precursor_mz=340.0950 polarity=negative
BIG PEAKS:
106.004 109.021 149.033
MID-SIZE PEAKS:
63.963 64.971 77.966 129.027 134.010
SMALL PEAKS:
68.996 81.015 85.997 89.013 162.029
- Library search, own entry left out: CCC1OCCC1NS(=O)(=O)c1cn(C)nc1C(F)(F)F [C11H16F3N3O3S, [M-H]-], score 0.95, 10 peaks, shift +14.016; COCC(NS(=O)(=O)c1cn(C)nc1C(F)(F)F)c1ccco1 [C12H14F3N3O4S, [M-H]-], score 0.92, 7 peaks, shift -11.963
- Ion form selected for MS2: [M-H]-
- Based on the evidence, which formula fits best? C12H18F3N3O3S
- Suggested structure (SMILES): Cn1cc(S(=O)(=O)NCC2CCC(C)(C)O2)c(C(F)(F)F)n1
- MS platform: Bruker timsTOF Pro 2
- Which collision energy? 60 eV
- Collision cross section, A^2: 175.3
